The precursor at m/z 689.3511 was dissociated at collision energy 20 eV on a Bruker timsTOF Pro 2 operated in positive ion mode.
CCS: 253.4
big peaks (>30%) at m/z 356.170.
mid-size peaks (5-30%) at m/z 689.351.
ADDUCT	[2M+Na]+
FORMULA	C16H23N5O3
RDBE	8
